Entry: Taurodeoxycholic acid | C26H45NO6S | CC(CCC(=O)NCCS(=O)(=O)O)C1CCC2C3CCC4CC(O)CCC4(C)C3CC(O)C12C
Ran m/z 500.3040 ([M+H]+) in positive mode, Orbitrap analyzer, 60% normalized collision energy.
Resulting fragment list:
(126.022 100.0)[C2H8NO3S+] (81.069 46.6)[C6H9+] (107.085 34.1)[C8H11+] (133.101 33.6)[C10H13+] (105.069 31.5)[C8H9+] (93.070 30.7)[C7H9+] (95.085 30.7)[C7H11+] (119.085 30.6)[C9H11+] (147.116 27.6)[C11H15+] (121.101 24.7)[C9H13+] (159.116 21.7)[C12H15+] (135.116 21.4)[C10H15+] (145.101 21.0)[C11H13+] (161.132 19.8)[C12H17+] (91.054 19.3)[C7H7+] (79.054 17.9)[C6H7+]
